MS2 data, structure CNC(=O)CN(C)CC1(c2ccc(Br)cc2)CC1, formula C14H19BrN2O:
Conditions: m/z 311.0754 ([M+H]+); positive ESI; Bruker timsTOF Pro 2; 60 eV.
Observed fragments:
BEGIN PEAKS
76.0314; 3 C6H4+,
89.0388; 3,
90.0470; 5,
101.0386; 5,
102.0468; 100,
115.0547; 47 C9H7+,
127.0546; 6 C10H7+,
128.0624; 16 C10H8+,
129.0701; 70 C10H9+,
168.9650; 6 C7H6Br+,
180.9651; 13 C8H6Br+
END PEAKS
